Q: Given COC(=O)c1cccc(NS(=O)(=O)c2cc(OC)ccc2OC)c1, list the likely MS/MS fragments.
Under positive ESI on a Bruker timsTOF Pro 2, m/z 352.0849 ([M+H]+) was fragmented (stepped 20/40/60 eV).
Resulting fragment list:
**>30%** 77.0386, 109.0651, 120.0450, 123.0446, 137.0603, 138.0681, 150.0555
**5-30%** 92.0258, 92.0497, 107.0495, 135.0325, 151.0629, 166.0505, 201.0225, 214.0176, 320.0594
Collision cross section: 180.9
